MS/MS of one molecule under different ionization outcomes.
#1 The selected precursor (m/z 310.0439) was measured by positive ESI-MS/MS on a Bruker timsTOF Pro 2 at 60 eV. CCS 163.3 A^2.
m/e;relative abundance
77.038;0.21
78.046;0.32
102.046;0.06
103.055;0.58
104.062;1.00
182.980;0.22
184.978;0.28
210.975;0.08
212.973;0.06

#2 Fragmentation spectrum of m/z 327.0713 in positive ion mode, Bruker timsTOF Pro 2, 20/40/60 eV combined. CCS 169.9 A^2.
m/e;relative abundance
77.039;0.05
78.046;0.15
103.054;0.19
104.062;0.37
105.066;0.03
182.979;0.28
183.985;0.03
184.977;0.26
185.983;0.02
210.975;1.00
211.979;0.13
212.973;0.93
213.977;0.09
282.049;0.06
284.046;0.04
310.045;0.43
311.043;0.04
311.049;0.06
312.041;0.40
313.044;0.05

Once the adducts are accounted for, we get 326.0632 from 310.0439 as [M+H-NH3]+, 326.0640 from 327.0713 as [M+H]+.
Formula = C14H19BrN2O2
Fragments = from the [M+H-NH3]+ precursor, 210.975 C9H8BrO+; 182.980 C8H8Br+; 104.062 C8H8+; 103.055 C8H7+; 77.038 C6H5+
Smiles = Cc1cc(C(=O)NCC(C)(C)C(N)=O)c(C)cc1Br
